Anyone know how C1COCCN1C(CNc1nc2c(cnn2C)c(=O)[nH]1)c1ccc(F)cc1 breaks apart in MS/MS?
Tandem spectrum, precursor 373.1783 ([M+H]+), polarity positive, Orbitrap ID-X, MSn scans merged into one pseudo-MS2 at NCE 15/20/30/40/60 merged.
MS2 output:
[373.178,17] <C18H22FN6O2+>, [286.110,99] <C14H13FN5O+>, [269.083,31] <C14H10FN4O+>, [208.113,3] <C12H15FNO+>, [190.072,37] <C8H8N5O+>, [164.051,12] <C9H7FNO+>, [150.077,3] <C6H8N5+>, [149.046,100] <C6H5N4O+>, [146.040,10] <C9H5FN+>, [138.071,17] <C8H9FN+>, [124.050,10], [121.045,9] <C8H6F+>, [118.065,7] <C8H8N+>, [107.024,5], [91.054,4] <C7H7+>, [88.075,15] <C4H10NO+>
